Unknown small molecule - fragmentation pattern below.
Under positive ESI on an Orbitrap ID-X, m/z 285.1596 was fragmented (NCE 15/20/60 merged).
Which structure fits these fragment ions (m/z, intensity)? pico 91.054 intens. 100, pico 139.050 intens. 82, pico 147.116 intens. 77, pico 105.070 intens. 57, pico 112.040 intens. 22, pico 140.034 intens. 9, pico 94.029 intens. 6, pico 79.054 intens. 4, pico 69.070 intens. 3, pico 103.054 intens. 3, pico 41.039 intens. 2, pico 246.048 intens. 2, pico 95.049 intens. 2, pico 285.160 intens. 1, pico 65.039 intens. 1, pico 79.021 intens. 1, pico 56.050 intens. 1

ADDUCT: [M+H]+
NEUTRAL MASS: 284.1525
PRECURSOR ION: C17H21N2O2+
FRAGMENTS: 147.116 C11H15+; 139.050 C6H7N2O2+; 94.029 C5H4NO+; 91.054 C7H7+; 79.054 C6H7+
DIAGNOSTIC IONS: 91.054 = benzyl/tropylium
FORMULA: C17H20N2O2
RDBE: 9
GROUPS: amide; benzene ring; pyridine
SMILES: c1ccc(C(NC(=O)c2cccc(=O)[nH]2)C(C)(C)C)cc1
